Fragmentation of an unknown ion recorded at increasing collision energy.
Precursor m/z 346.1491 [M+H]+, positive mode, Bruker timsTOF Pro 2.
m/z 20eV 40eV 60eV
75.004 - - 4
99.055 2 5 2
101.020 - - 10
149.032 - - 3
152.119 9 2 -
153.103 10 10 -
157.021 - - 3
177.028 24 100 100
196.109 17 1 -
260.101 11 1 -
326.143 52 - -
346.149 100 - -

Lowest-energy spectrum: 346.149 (C14H19F3N5O2+) on top. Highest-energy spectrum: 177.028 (C6H4F3N2O+) on top.
{"fragments": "326.143 C14H18F2N5O2+; 260.101 C11H13F3N3O+; 196.109 C9H14N3O2+; 177.028 C6H4F3N2O+", "formula": "C14H18F3N5O2", "smiles": "C1CN(C2CCCN(C(=O)c3cn(C)nc3C(F)(F)F)C2)C(=O)N1", "name": "1-{1-[1-methyl-3-(trifluoromethyl)-1H-pyrazole-4-carbonyl]piperidin-3-yl}imidazolidin-2-one"}
